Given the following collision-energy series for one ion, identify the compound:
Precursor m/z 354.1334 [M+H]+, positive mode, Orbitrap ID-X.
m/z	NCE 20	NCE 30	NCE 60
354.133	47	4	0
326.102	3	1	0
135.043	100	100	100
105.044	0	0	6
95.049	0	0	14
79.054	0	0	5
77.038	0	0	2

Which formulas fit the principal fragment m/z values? 135.043 C8H7O2+, 95.049 C6H7O+. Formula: C20H19NO5. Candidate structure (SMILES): CCOC(=O)c1oc2cc(NC(=O)c3ccccc3OC)ccc2c1C.
